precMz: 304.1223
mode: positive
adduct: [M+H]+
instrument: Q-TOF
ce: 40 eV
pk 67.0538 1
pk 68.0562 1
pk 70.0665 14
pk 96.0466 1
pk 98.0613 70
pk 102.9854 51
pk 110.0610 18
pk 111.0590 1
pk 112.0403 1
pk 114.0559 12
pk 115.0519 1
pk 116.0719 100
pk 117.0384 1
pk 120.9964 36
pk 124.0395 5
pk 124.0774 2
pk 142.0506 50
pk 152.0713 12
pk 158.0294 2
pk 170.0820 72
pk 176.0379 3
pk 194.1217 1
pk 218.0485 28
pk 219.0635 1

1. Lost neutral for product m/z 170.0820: C5H10O2S
2. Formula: C13H21NO5S
3. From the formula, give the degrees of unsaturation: 4
4. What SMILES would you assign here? O=C(O)C1CCN(C(=O)CCS(=O)(=O)C2CCCC2)C1
5. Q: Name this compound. 1-[3-(cyclopentanesulfonyl)propanoyl]pyrrolidine-3-carboxylic acid
